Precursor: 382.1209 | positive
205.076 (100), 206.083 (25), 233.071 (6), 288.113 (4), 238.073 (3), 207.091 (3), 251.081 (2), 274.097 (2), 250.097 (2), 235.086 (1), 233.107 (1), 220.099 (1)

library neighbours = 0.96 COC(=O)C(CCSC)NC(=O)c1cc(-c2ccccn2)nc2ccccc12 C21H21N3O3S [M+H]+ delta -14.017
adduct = [M+H]+
candidate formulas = C21H12FN7 (-0.5 ppm), C20H19N3O3S (-2.9 ppm), C18H13F2N7O (-3.5 ppm); 68 CHNOPSFCl formulas within 5 ppm
formula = C20H19N3O3S
class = Carboxylic acids and derivatives / Amino acids, peptides, and analogues
groups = carboxylic acid; amide; thioether; benzene ring; pyridine
smiles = CSCCC(NC(=O)c1cc(-c2ccccn2)nc2ccccc12)C(=O)O
instrument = Orbitrap ID-X
collision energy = 60% (normalized)
